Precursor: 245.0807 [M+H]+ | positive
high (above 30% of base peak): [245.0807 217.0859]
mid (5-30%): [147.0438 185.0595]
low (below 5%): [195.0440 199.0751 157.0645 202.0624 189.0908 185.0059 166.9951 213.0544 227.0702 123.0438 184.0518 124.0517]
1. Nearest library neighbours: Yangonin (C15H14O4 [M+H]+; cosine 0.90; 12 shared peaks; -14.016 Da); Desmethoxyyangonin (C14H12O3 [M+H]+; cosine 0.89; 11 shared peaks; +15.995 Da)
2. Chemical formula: C14H12O4
3. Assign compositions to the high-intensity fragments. 217.0859 C13H13O3+; 195.0440 C13H7O2+; 185.0595 C12H9O2+
4. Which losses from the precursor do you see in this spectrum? CO (carbon monoxide) to 217.0859
5. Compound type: Phenylpropanoids and polyketides > Kavalactones
6. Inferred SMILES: COc1cc(C=Cc2ccc(O)cc2)oc(=O)c1
7. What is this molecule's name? 6-[2-(4-Hydroxyphenyl)ethenyl]-4-methoxypyran-2-one
8. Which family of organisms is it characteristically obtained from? Zingiberaceae
9. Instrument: Orbitrap ID-X
10. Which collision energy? NCE 20
